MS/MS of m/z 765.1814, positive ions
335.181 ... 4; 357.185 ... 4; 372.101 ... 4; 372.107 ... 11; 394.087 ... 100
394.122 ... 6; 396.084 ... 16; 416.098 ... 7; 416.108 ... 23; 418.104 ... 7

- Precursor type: [2M+Na]+
- Formula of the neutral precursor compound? C17H22ClNO4S
- Instrument: Bruker timsTOF Pro 2
- CE: 20 eV
- CCS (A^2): 253.9
